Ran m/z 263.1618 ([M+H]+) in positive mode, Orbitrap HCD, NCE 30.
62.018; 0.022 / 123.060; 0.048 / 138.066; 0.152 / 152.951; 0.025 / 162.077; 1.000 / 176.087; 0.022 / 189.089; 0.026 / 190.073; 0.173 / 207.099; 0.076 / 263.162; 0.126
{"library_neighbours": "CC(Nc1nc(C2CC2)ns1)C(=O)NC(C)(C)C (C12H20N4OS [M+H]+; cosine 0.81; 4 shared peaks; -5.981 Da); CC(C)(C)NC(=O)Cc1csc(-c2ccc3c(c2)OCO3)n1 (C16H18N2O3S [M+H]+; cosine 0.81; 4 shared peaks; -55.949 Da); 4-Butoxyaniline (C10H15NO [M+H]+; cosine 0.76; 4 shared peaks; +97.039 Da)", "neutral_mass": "262.1542", "formula": "C12H18N6O", "precursor_ion": "C12H19N6O+", "smiles": "CC(Nc1ncnc2nc[nH]c12)C(=O)NC(C)(C)C"}
